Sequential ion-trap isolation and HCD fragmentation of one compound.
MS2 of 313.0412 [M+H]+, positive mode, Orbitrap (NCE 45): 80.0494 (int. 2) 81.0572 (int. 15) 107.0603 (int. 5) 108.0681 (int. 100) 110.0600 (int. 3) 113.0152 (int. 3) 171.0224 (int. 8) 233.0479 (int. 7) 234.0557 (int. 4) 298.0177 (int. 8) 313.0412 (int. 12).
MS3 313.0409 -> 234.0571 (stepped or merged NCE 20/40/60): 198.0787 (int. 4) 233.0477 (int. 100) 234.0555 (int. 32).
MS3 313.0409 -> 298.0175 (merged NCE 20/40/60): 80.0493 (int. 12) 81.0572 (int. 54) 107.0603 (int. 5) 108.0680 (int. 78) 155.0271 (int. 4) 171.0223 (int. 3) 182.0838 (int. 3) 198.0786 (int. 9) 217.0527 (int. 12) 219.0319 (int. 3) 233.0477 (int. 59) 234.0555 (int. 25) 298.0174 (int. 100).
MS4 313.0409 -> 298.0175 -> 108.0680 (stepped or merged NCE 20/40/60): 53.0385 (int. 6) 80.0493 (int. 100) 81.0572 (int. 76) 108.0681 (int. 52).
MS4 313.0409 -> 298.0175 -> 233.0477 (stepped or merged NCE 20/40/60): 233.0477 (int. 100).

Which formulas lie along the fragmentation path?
C13H14ClN2O3S+ -(CH3)-> C12H11ClN2O3S+ -(C6H3ClO3S)-> C6H8N2+
1. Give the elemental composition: C13H13ClN2O3S
2. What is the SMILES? COc1ccc(Cl)cc1S(=O)(=O)Nc1ccnc(C)c1
